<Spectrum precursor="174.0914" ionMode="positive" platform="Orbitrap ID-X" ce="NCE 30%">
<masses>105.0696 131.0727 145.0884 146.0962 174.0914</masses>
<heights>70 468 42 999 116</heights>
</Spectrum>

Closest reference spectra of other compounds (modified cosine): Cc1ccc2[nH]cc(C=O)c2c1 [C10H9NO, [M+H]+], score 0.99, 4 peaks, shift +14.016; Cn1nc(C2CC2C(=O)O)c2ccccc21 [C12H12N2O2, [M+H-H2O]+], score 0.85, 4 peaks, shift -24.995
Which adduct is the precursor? [M+H]+
How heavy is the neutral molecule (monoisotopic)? 173.0841
Give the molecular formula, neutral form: C11H11NO
What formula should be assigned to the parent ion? C11H12NO+
Can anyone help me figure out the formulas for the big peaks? 146.0962 C10H12N+, 145.0884 C10H11N+, 131.0727 C9H9N+
What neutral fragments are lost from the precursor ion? CO (carbon monoxide) to 146.0962
Ontology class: Organoheterocyclic compounds > Indoles and derivatives
Biosynthetic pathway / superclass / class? Alkaloids / Tryptophan alkaloids / Simple indole alkaloids
Structure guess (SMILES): c1c(C=O)c2cccc(C)c2n1C
What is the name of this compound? 1,7-dimethyl-1H-indole-3-carbaldehyde
